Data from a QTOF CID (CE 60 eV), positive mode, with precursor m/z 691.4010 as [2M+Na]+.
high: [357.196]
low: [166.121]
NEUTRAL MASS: 334.2057
FORMULA: C19H27FN2O2
RDBE: 7
SMILES: O=C(NC1CCCc2ccc(F)cc21)N1CCCC(CCO)CC1
